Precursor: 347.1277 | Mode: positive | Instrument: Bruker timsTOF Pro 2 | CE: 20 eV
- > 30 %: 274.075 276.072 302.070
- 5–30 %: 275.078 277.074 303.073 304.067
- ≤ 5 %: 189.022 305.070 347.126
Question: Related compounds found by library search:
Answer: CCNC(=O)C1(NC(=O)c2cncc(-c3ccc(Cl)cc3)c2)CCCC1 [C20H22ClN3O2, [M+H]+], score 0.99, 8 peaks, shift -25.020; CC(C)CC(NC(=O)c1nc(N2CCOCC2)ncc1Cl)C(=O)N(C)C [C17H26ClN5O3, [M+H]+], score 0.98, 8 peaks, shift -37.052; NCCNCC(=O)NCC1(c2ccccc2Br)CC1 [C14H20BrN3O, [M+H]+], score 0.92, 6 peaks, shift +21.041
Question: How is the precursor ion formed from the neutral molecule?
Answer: [M+H]+
Question: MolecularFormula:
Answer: C17H19ClN4O2
Question: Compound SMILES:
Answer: CCNC(=O)CN(CC)C(=O)c1ccnc(-c2ccc(Cl)cc2)n1
